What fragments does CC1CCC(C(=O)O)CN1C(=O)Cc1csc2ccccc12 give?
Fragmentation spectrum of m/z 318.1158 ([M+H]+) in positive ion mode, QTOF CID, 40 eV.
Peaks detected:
81.0713=7% "C6H9+"|98.0976=21% "C6H12N+"|109.0657=3% "C7H9O+"|126.0922=18% "C7H12NO+"|144.1026=13% "C7H14NO2+"|147.0272=100% "C9H7S+".
CCS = 176.3
